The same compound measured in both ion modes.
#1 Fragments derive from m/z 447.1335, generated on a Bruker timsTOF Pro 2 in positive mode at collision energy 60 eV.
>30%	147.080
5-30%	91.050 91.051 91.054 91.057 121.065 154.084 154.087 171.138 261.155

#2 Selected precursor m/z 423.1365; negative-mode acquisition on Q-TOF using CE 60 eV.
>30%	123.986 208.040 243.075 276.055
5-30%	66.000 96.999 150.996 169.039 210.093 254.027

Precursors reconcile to 424.1443 from 447.1335 as [M+Na]+, 424.1438 from 423.1365 as [M-H]-.
State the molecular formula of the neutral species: C21H23F3N2O2S. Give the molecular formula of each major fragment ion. from the [M+Na]+ precursor, 147.080 C10H11O+; 91.054 C7H7+. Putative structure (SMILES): CC(C)c1ccc(C(=O)Nc2sccc2C(=O)N2CCCC(C(F)(F)F)C2)cc1. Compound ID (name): 4-(propan-2-yl)-N-{3-[3-(trifluoromethyl)piperidine-1-carbonyl]thiophen-2-yl}benzamide.
